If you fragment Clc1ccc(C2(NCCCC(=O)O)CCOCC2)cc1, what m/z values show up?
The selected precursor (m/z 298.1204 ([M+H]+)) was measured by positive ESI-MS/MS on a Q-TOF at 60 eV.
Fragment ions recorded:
     peak_mz    Intensity
-------------------------
     87.0450         0.06
     89.0396         0.07
     99.0006         0.05
    101.0398         0.20
    102.0470         0.30
    103.0548         0.22
    115.0551         0.32
    125.0160         1.00
    127.0552         0.06
    128.0627         0.16
    129.0709         0.38
    130.0786         0.39
    137.0163         0.77
    139.0315         0.08
    141.0708         0.09
    142.0783         0.09
CCS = 166.4
